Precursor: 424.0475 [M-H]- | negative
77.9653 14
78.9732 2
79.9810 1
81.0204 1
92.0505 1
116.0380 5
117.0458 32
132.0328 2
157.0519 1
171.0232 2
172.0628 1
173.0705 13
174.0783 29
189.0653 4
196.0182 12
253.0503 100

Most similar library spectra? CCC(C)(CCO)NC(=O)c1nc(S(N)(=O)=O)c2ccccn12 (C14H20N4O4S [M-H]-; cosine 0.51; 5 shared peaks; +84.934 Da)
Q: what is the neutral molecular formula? C15H13F2N7O2S2
Index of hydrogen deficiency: 12
Proposed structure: Nc1nc(Nc2ccc(S(N)(=O)=O)cc2)nn1C(=S)Nc1c(F)cccc1F
Common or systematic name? Cdk1/2 Inhibitor III
Instrument: Orbitrap ID-X, MSn scans merged into one pseudo-MS2
Energy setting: merged NCE 15/20/40/60
